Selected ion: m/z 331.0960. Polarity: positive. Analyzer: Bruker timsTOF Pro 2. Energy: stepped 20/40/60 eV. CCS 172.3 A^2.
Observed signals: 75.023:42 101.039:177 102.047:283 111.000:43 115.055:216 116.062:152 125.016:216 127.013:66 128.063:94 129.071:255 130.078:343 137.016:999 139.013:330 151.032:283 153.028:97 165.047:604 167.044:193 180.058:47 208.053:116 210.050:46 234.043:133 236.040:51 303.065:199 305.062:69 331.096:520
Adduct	[M+H]+
Formula	C16H15ClN4O2
Smiles	Cc1nc(Cc2noc(C3(c4ccc(Cl)cc4)CCC3)n2)no1
